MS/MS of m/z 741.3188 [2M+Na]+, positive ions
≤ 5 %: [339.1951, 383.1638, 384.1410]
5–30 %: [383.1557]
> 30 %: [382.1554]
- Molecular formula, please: C19H22FN3O3
- Which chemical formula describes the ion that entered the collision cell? C38H44F2N6NaO6+
- MS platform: Bruker timsTOF Pro 2
- Energy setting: 40 eV
- Collision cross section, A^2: 267.8
